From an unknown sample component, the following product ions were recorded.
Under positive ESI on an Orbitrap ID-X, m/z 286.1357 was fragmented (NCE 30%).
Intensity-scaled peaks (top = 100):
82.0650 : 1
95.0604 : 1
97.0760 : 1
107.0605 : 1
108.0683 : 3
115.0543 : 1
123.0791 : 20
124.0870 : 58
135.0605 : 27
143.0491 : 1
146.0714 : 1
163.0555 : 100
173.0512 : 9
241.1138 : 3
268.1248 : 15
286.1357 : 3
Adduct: [M+H]+
Neutral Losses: H2O (water) to 268.1248
Formula: C16H16FN3O
Smiles: Cc1cc(CNC(=O)C2CC2c2ccc(F)cc2)ncn1
